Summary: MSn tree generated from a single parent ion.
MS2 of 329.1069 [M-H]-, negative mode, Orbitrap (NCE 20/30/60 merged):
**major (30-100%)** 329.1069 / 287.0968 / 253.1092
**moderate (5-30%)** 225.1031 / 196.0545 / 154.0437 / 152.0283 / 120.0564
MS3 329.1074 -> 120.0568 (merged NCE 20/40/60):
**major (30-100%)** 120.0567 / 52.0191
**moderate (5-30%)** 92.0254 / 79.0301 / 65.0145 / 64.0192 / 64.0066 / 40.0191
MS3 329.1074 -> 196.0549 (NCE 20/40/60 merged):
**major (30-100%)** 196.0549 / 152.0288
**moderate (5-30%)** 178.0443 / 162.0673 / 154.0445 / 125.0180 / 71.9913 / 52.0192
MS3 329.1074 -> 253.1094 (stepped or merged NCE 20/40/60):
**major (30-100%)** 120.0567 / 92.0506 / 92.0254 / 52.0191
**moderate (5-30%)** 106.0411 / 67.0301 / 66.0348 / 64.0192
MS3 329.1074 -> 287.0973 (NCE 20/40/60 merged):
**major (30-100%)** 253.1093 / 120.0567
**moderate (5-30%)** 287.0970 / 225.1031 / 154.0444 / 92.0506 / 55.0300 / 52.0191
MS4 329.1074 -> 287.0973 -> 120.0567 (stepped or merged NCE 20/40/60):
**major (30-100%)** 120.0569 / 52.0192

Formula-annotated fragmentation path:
C16H17N4O2S- -(C10H11NO2S)-> C6H6N3-
C16H17N4O2S- -(C8H7NO)-> C8H10N3OS-
C16H17N4O2S- -(C2H4OS)-> C14H13N4O-
C16H17N4O2S- -(C2H2O)-> C14H15N4OS- -(C8H9NOS)-> C6H6N3-
1. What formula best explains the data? C16H18N4O2S
2. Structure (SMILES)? CC(=O)Nc1c2c(nn1CC(=O)NCc1ccccc1)CSC2
